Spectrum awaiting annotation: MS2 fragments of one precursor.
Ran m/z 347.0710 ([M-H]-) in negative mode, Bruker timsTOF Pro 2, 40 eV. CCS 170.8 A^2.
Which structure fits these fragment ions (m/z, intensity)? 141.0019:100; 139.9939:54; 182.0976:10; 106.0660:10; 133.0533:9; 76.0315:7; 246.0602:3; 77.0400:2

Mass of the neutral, [M-H]- basis: 347.0710 + 1.0073 = 348.0783 Da
Only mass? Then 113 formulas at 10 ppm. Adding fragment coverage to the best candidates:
C16H16N2O5S +0.8 ppm, 100%
C15H14FN4O3P -1.4 ppm, 100%
C14H18F2N2O2S2 +1.4 ppm, 100%
C11H14ClF5N4O +1.9 ppm, 100%
C10H14F5N4O2P +2.4 ppm, 100%
Tie-break: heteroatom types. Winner C16H16N2O5S (+0.8 ppm, RDBE 10); runner-up C15H14FN4O3P needs more element kinds.
Working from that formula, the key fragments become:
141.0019 C6H5O2S-, loss of C10H10N2O3
139.9939 C6H4O2S-, loss of C10H11N2O3
133.0533 C8H7NO-, loss of C8H8NO4S
106.0660 C7H8N-, loss of C9H7NO5S
76.0315 C6H4-, loss of C10H11N2O5S
With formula C16H16N2O5S, the structure that explains the spectrum is CNC(=O)c1ccc(S(=O)(=O)Nc2cccc(CC(=O)O)c2)cc1.
